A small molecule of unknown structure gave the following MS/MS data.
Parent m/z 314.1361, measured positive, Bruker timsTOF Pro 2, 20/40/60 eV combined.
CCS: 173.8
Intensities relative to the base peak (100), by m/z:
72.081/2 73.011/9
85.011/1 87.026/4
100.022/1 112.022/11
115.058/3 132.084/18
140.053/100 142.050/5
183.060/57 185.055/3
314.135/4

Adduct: [M+H]+
Neutral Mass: 313.1283
Formula: C14H23N3OS2
Smiles: CCC(NC(=O)N1CCSC(C)(C)C1)c1ncc(C)s1
Name: 2,2-dimethyl-N-[1-(5-methyl-1,3-thiazol-2-yl)propyl]thiomorpholine-4-carboxamide
